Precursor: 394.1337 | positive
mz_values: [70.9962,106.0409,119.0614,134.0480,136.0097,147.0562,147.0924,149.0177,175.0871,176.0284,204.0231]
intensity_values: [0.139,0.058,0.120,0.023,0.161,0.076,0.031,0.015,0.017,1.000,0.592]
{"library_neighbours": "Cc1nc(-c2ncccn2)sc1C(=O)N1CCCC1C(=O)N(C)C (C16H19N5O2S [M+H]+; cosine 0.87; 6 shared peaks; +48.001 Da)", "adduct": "[M+H]+", "candidate_formulas": "C20H19N5O2S (+1.2 ppm), C23H21FNO2P (-7.6 ppm), C15H17F2N9S (-8.0 ppm), C20H24FNO2S2 (+8.1 ppm); 137 CHNOPSFCl formulas within 10 ppm", "formula": "C20H19N5O2S", "fragments": "204.0231 C9H6N3OS+, 176.0284 C8H6N3S+, 147.0562 C8H7N2O+, 136.0097 C6H4N2S+, 119.0614 C7H7N2+", "smiles": "CC(=O)N1CCCN(C(=O)c2sc(-c3ncccn3)nc2C)c2ccccc21", "instrument": "Bruker timsTOF Pro 2", "collision_energy": "60 eV", "ccs": "186.0"}
